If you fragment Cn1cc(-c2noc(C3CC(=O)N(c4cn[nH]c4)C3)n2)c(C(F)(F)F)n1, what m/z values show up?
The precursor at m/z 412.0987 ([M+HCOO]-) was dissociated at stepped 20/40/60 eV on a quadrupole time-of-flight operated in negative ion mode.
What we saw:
108.020 4 C4H2N3O-
120.056 3 C6H6N3-
148.052 24 C7H6N3O-
174.016 3
189.039 5 C6H4F3N4-
191.058 5
366.094 100 C14H11F3N7O2-
